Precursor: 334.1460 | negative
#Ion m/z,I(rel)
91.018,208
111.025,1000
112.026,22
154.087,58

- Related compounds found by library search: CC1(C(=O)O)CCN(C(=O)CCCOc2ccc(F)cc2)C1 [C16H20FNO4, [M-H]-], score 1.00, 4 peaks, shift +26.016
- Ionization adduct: [M-H]-
- Formula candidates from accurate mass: C18H22FNO4 (0.0 ppm), C13H26ClN5OS (-4.1 ppm), C8H23F2N7O3S (-5.5 ppm); 42 CHNOPSFCl formulas within 10 ppm
- Predicted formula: C18H22FNO4
- What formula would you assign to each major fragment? 154.087 C8H12NO2-, 111.025 C6H4FO-, 91.018 C6H3O-
- Enter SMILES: O=C(O)C1CC12CCN(C(=O)CCCOc1cccc(F)c1)CC2
- Which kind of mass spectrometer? Bruker timsTOF Pro 2
- Energy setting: 60 eV
- Collision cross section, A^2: 193.2
